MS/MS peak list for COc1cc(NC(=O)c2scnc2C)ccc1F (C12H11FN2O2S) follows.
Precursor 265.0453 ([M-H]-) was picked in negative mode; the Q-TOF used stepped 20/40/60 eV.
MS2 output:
70.997(100%), 98.007(97%) <C4H4NS->, 265.045(31%) <C12H10FN2O2S->, 166.030(9%), 152.015(4%), 136.020(4%).
CCS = 158.5
